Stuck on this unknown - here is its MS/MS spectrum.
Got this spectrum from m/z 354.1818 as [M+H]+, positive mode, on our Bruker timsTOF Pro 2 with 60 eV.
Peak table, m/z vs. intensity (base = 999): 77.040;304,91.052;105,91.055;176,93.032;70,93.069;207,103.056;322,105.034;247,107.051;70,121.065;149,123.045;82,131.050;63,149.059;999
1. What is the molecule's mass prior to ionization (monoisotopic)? 353.1739
2. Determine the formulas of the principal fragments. 105.034 C7H5O+, 103.056 C8H7+, 93.069 C7H9+, 91.055 C7H7+, 77.040 C6H5+
3. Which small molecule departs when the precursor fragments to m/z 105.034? C13H19N3O2
4. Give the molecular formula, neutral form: C20H23N3O3
5. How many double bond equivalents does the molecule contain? 11
6. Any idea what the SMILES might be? C1(CNCc2cccc3c2OCCO3)CC(=O)N(C)C1c1cccnc1
7. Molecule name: (4S,5R)-4-({[(2,3-dihydro-1,4-benzodioxin-5-yl)methyl]amino}methyl)-1-methyl-5-(pyridin-3-yl)pyrrolidin-2-one
